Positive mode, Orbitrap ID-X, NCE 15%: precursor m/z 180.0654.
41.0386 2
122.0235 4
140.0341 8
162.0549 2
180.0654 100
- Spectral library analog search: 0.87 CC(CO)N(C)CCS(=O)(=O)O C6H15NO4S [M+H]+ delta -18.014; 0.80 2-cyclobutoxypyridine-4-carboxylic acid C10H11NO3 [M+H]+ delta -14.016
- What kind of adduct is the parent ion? [M+H]+
- Which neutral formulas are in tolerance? C7H11F2NS (+0.5 ppm), C9H9NO3 (-0.7 ppm), C4H10ClN5O (+4.1 ppm)
- Suggest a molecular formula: C9H9NO3
- SMILES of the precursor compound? O=C(O)c1ccc(=O)n(C2CC2)c1
